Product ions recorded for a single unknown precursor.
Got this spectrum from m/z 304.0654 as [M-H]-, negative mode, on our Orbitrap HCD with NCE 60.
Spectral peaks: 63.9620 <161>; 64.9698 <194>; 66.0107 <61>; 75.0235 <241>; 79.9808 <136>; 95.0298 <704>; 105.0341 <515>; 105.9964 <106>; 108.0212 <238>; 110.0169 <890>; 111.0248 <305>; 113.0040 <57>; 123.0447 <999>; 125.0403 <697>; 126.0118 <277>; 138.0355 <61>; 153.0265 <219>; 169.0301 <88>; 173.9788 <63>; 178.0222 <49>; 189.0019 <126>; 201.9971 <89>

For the [M-H]- case the neutral comes to 304.0654 + 1.0073 = 305.0727 Da.
A 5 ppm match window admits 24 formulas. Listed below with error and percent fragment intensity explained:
C14H13FN3O2P -0.9 ppm, 88%
C12H16FNO5S -2.1 ppm, 96%
C10H10F3N5O3 -2.9 ppm, 87%
m/z 64.9698 is explained by C12H16FNO5S as HO2S-; no subformula of C14H13FN3O2P matches it.
Selected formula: C12H16FNO5S (error -2.1 ppm, RDBE 5).
My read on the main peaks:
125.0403 C7H6FO-, loss of C5H9NO4S
111.0248 C6H4FO-, loss of C6H11NO4S
110.0169 C6H3FO-, loss of C6H12NO4S
105.0341 C7H5O-, loss of C5H10FNO4S
95.0298 C6H4F-, loss of C6H11NO5S
75.0235 C6H3-, loss of C6H12FNO5S
64.9698 HO2S-, loss of C12H14FNO3
What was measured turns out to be CCCN(CC(=O)O)S(=O)(=O)c1ccc(OC)c(F)c1, i.e. C12H16FNO5S.
